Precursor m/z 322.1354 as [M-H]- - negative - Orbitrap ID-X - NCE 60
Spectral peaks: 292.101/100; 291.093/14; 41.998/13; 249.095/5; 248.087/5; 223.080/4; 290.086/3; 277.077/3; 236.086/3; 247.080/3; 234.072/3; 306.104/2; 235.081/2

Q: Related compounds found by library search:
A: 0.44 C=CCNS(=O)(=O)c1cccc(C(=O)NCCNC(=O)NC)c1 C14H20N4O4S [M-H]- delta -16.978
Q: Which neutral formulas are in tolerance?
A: C14H18F5N3 (+1.8 ppm), C19H18FN3O (-2.2 ppm), C14H27ClNO3P (+3.0 ppm), C13H23ClF5N (-3.8 ppm); 18 CHNOPSFCl formulas within 5 ppm
Q: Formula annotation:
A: C19H18FN3O
Q: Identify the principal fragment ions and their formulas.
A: 292.101 C18H13FN2O-, 291.093 C18H12FN2O-, 249.095 C17H12FN-, 248.087 C17H11FN-, 41.998 CNO-
Q: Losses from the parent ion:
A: CH5N (methylamine) to 291.093
Q: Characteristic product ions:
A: 41.998 = cyanate
Q: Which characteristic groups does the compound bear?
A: lactam; secondary amine; benzene ring; indole; aryl fluoride
Q: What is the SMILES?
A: CNCc1ccc(-c2[nH]c3cc(F)cc4c3c2CCNC4=O)cc1
Q: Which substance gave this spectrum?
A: Rucaparib
